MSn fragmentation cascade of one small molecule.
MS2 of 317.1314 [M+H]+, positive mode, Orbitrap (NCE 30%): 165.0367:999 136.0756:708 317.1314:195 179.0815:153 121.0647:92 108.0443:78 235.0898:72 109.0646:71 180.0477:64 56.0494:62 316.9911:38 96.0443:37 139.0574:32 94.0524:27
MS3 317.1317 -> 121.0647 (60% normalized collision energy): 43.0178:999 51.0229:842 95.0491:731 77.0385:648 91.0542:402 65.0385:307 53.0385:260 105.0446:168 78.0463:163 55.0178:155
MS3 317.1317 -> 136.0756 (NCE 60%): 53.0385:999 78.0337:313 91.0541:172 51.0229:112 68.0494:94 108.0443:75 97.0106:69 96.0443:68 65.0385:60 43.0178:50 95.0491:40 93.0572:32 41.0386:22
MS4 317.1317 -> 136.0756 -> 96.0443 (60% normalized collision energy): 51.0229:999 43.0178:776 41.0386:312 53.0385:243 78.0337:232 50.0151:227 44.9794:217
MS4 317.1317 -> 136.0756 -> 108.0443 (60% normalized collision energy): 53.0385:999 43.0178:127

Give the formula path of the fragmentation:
C17H21N2O2S+ -(C9H12N2OS)-> C8H9O+
C17H21N2O2S+ -(C9H11NOS)-> C8H10NO+ -(C3H4)-> C5H6NO+
C17H21N2O2S+ -(C9H11NOS)-> C8H10NO+ -(C2H4)-> C6H6NO+
Give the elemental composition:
C17H20N2O2S
Elucidated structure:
CCC(=NNC(=O)c1csc2c1CCCC2)c1ccc(C)o1
